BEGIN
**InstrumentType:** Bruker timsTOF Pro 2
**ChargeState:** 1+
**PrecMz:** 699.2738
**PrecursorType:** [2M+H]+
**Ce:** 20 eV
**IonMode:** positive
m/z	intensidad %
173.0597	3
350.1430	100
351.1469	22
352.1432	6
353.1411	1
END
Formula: C18H23NO4S. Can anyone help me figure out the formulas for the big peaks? 350.1430 C18H24NO4S+. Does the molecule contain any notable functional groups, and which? amide; sulfone; benzene ring; furan. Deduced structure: CCc1oc2ccccc2c1C(=O)N(C)C1CCCC1S(C)(=O)=O.
